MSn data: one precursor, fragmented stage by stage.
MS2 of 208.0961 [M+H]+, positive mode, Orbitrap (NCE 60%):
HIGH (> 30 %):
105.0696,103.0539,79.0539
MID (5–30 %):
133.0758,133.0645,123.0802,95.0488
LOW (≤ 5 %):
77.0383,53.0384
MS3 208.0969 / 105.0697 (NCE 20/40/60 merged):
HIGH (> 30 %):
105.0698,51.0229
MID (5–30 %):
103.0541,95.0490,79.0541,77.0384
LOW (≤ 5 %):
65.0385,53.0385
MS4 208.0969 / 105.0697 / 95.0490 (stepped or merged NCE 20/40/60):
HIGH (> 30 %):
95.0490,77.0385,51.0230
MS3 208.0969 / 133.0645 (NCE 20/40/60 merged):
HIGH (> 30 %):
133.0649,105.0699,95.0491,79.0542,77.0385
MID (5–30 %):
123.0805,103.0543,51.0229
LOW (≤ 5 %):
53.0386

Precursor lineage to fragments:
C11H14NO3+, minus C3H5NO3 gives C8H9+
C11H14NO3+, minus C2H5NO2 gives C9H9O+
Based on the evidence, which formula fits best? C11H13NO3. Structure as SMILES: c1c(C(=O)NCC(=O)O)ccc(C)c1C. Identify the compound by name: 3,4-Dimethylhippuric acid.
